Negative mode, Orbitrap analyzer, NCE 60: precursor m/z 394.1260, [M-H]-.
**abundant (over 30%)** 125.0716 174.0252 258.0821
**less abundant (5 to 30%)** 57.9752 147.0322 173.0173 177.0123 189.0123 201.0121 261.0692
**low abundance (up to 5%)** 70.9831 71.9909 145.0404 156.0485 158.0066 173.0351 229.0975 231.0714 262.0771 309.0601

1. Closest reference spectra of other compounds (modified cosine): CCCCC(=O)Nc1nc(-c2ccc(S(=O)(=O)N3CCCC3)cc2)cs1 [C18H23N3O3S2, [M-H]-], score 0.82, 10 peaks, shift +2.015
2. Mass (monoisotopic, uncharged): 395.1337
3. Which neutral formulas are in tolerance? C17H27ClFNO4S (-0.1 ppm), C14H29F3NO2PS2 (+0.8 ppm), C18H25N3O3S2 (-1.2 ppm), C15H26NO9P (-3.1 ppm); 65 CHNOPSFCl formulas within 5 ppm
4. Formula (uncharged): C18H25N3O3S2
5. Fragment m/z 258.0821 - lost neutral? C4H10NO2S
6. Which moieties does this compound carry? amide, sulfonamide, benzene ring, thiazole
7. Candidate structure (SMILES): CCC(C)C(=O)Nc1nc(-c2ccc(S(=O)(=O)N(CC)CC)cc2)cs1
8. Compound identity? FASN-IN-1
